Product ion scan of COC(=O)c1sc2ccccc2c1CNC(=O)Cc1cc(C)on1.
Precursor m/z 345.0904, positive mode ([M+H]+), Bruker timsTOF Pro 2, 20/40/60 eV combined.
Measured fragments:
Product m/z  Intensity    assignment
--------------------------------------
103.0547     2
124.0394     5            C6H6NO2+
134.0188     5            C8H6S+
147.0268     29           C9H7S+
149.0308     3
161.0059     6            C9H5OS+
162.0133     3            C9H6OS+
175.0217     61           C10H7OS+
177.0266     7
190.0324     12           C10H8NOS+
191.0166     3            C10H7O2S+
205.0322     100          C11H9O2S+
207.0292     6
313.0642     3            C16H13N2O3S+
Collision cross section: 176.6
